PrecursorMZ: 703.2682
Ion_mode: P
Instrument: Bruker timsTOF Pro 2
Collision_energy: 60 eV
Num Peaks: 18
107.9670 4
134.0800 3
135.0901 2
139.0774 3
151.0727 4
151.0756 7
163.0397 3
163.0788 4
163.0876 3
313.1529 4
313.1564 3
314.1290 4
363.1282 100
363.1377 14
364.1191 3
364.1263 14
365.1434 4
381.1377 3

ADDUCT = [2M+Na]+
FORMULA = C17H19F3N2O2
FRAGMENTS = 151.0756 C9H11O2+, 151.0727 C7H10F3+
GROUPS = amide, lactam, benzene ring, trifluoromethyl
SMILES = CN1C(=O)CN(C(=O)C2CCCC(C(F)(F)F)C2)c2ccccc21
